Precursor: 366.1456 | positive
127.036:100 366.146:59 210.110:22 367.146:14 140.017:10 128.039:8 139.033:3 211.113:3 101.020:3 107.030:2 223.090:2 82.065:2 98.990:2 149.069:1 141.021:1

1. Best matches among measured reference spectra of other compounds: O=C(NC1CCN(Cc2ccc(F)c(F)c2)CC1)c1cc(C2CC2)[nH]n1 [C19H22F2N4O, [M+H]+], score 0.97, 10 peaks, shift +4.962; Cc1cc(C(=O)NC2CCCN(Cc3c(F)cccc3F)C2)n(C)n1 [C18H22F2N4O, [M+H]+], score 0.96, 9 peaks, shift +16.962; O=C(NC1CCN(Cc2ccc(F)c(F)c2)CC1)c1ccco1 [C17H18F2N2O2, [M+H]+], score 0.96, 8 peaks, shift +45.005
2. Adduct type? [M+H]+
3. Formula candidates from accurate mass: C10H23ClF3N7S (+1.9 ppm), C18H21F2N3OS (+2.7 ppm), C15H25FNO6P (-5.6 ppm), C13H24FN5O2S2 (+7.6 ppm), C9H20F4N7O2P (+8.5 ppm); 87 CHNOPSFCl formulas within 10 ppm
4. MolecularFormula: C18H21F2N3OS
5. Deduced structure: Cc1nc(C(=O)NC2CCN(Cc3ccc(F)c(F)c3)CC2)c(C)s1
6. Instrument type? Bruker timsTOF Pro 2
7. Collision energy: stepped 20/40/60 eV
8. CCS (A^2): 185.2
